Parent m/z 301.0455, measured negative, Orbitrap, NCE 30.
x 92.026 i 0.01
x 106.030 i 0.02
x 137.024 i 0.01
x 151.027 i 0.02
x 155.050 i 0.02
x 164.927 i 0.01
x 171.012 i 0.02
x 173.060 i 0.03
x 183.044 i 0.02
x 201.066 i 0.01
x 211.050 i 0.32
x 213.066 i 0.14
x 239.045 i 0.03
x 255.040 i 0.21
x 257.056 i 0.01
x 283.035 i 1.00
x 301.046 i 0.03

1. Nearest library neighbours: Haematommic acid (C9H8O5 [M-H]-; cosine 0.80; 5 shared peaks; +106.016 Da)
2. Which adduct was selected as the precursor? [M-H]-
3. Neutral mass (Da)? 302.0539
4. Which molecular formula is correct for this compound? C14H10N2O6
5. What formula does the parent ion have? C14H9N2O6-
6. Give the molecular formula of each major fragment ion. 283.035 C14H7N2O5-; 255.040 C13H7N2O4-; 239.045 C13H7N2O3-; 213.066 C12H9N2O2-; 211.050 C12H7N2O2-
7. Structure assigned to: Olsalazine
8. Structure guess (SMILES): O=C(O)c1cc(N=Nc2ccc(O)c(C(=O)O)c2)ccc1O
